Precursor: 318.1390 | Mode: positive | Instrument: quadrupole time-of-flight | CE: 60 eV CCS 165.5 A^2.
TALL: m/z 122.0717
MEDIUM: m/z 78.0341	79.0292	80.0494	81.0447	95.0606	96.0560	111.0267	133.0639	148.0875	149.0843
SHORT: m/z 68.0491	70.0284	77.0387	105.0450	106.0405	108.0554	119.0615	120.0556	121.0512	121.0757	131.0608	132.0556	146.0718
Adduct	[M+H]+
Neutral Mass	317.1310
Precursor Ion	C15H20N5OS+
Fragments	122.0717 C6H8N3+; 95.0606 C5H7N2+; 79.0292 C4H3N2+
Formula	C15H19N5OS
Rdbe	9
Groups	urea; piperazine; thiophene; pyrimidine
Smiles	O=C(NCCc1cccs1)N1CCN(c2ncccn2)CC1
